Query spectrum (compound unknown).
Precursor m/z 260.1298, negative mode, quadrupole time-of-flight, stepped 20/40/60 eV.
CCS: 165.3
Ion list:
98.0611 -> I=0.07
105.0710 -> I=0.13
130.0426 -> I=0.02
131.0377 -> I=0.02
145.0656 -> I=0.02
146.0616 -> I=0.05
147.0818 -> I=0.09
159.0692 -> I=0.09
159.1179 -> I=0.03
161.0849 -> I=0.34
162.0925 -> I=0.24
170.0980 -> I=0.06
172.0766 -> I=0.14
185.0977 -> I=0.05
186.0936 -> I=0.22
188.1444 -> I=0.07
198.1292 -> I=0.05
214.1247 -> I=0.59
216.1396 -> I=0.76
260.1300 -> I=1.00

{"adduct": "[M-H]-", "formula": "C15H19NO3", "smiles": "CCc1ccccc1C(=O)N(CC(=O)O)CC1CC1"}
